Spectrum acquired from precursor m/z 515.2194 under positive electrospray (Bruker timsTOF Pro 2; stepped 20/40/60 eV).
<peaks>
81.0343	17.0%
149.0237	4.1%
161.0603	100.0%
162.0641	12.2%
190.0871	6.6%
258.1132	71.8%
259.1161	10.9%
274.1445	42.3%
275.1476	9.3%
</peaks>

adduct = [2M+H]+
neutral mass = 257.1052
formula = C15H15NO3
precursor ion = C30H31N2O6+
smiles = CC1COc2ccc(C(=O)NCc3ccco3)cc21
